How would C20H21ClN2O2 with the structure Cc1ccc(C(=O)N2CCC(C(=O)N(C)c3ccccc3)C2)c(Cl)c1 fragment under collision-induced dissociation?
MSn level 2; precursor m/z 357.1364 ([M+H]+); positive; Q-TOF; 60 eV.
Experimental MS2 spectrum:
| m/z | rel. int. |
|---|---|
| 89.0390 | 22 |
| 99.0001 | 11 |
| 125.0157 | 100 |
| 153.0105 | 87 |
